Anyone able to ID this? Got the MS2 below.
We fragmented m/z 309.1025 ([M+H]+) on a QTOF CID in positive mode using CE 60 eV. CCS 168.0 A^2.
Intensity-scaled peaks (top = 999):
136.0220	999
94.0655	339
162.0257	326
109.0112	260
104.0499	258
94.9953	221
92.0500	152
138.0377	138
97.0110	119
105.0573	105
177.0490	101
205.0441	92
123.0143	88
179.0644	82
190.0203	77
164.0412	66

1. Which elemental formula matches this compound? C13H16N4O3S
2. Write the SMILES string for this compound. Cc1nc(-c2cc(C(=O)NCC(O)C(N)=O)n(C)c2)cs1
